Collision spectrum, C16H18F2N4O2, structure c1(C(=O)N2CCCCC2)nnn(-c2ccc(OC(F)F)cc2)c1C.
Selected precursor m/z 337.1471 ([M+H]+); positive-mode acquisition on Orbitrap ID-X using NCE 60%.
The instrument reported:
strong (>30%): 176.071 159.068 84.081
medium (5-30%): 69.070 184.057 226.068 158.060 210.073 196.057 147.068 148.075 41.038
